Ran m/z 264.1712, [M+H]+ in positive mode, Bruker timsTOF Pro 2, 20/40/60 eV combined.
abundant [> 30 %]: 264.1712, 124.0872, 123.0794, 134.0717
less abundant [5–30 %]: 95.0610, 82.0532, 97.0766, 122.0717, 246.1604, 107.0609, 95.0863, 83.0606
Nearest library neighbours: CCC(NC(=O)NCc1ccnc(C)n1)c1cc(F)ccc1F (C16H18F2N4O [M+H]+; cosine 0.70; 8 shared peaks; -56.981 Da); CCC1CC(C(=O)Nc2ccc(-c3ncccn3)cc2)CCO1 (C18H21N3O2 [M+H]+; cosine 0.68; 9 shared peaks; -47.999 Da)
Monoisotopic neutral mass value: 263.1634
Deduce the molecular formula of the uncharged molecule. C14H21N3O2
Fragmentation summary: 246.1604 C14H20N3O+; 134.0717 C7H8N3+; 124.0872 C6H10N3+; 123.0794 C8H11O+; 122.0717 C6H8N3+; 107.0609 C6H7N2+; 95.0863 C7H11+; 95.0610 C5H7N2+
From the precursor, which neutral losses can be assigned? H2O (water) to 246.1604
What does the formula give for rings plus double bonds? 6
What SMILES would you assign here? Cc1nccc(CNC(=O)C(O)C2CCCCC2)n1
